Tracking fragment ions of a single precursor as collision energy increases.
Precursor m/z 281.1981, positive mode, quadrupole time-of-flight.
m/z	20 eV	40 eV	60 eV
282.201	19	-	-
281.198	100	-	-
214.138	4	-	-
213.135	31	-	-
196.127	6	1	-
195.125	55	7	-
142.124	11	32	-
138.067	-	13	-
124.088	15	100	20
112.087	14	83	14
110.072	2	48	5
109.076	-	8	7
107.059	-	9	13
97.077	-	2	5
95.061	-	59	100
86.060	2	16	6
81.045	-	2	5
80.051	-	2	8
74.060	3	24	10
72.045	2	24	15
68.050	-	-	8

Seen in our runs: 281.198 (C14H25N4O2+) tops the low-energy scan, 95.061 (C5H7N2+) tops the high-energy scan.
Name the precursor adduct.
[M+H]+
Top-ranked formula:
C14H24N4O2
In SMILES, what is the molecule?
CCC1(C)COCCN1CC(=O)Nc1c(C)n[nH]c1C
